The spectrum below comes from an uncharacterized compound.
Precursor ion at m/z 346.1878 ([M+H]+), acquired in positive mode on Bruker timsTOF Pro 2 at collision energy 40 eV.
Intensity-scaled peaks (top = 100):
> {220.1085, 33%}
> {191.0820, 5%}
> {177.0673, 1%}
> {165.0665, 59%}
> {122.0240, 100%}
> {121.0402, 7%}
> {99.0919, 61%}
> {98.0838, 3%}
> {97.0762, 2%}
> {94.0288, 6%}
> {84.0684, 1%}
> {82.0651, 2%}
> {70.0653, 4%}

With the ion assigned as [M+H]+, the free molecule has mass 346.1878 - 1.0073 = 345.1805.
Candidates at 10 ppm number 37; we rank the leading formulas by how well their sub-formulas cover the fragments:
C17H23N5O3 +1.3 ppm, 100%
C12H24ClN9O +3.7 ppm, 100%
C11H24N9O2P +4.2 ppm, 100%
C15H22F3N5O +8.3 ppm, 100%
Fragment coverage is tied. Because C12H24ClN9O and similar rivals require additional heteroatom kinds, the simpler C17H23N5O3 is chosen (+1.3 ppm; RDBE 9).
What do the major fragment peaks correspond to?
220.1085 C11H14N3O2+, loss of C6H10N2O
191.0820 C10H11N2O2+, loss of C7H13N3O
165.0665 C8H9N2O2+, loss of C9H15N3O
122.0240 C6H4NO2+, loss of C11H20N4O
121.0402 C6H5N2O+, loss of C11H19N3O2
99.0919 C5H11N2+, loss of C12H13N3O3
98.0838 C5H10N2+, loss of C12H14N3O3
94.0288 C5H4NO+, loss of C12H20N4O2
70.0653 C4H8N+, loss of C13H16N4O3
Fragment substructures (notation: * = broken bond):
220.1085 *CN1CCN(C(=O)c2cccnc2O)CC1
191.0820 *CCN(CC*)C(=O)c1cccnc1O
122.0240 *C(=O)c1cccnc1O
99.0919 *CN1CCN(*)CC1
Formula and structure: C17H23N5O3; CC(C)(C)c1nc(CN2CCN(C(=O)c3cccnc3O)CC2)no1
